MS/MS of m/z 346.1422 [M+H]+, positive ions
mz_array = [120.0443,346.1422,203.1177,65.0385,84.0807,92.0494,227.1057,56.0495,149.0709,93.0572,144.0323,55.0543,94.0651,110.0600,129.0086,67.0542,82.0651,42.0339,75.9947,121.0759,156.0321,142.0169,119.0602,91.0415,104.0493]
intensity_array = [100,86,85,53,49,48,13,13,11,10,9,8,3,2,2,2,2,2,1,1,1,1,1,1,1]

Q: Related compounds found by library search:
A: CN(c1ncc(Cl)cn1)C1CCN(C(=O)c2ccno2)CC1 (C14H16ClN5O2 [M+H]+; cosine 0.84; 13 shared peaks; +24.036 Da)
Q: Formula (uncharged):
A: C17H20ClN5O
Q: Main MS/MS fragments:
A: 203.1177 C12H15N2O+, 120.0443 C7H6NO+, 92.0494 C6H6N+, 84.0807 C5H10N+, 65.0385 C5H5+
Q: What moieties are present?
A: amide, pyridine, piperidine, pyrimidine, aryl chloride
Q: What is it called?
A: 1-{4-[(5-chloropyrimidin-2-yl)(methyl)amino]piperidin-1-yl}-2-(pyridin-3-yl)ethan-1-one
Q: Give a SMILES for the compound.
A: C1CN(C(=O)Cc2cccnc2)CCC1N(C)c1ncc(Cl)cn1
Q: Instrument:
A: Orbitrap ID-X, MSn scans merged into one pseudo-MS2
Q: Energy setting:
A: NCE 20/30/40/60 merged
